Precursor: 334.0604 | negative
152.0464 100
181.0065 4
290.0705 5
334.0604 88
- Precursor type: [M-H]-
- Formula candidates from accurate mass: C15H14ClN3O4 (+1.2 ppm), C16H9N5O4 (+6.6 ppm), C12H14FNO9 (+7.2 ppm); 86 CHNOPSFCl formulas within 10 ppm
- Which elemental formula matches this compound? C15H14ClN3O4
- Please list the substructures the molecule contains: carboxylic acid; amide; methoxy; benzene ring; aryl chloride
- Connectivity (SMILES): c1cc(OC)nnc1C(=O)NC(CC(=O)O)c1cccc(Cl)c1
- MS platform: Bruker timsTOF Pro 2
- CE: 20 eV
- CCS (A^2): 184.3
